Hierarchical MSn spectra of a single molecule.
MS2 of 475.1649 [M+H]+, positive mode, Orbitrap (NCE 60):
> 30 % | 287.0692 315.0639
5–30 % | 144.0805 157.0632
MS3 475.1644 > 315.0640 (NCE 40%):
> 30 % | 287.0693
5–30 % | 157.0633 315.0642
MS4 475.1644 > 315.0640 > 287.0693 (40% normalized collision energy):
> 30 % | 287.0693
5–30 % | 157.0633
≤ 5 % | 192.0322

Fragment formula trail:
C25H24ClN6O2+ -(C10H12N2)-> C15H12ClN4O2+ -(CO)-> C14H12ClN4O+
1. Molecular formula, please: C25H23ClN6O2
2. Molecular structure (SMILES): O=C(CCCc1nnc2c(=O)n(-c3ccc(Cl)cc3)ccn12)NCCc1c[nH]c2ccccc12
3. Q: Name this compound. 4-[7-(4-CHLOROPHENYL)-8-OXO-7H,8H-[1,2,4]TRIAZOLO[4,3-A]PYRAZIN-3-YL]-N-[2-(1H-INDOL-3-YL)ETHYL]BUTANAMIDE
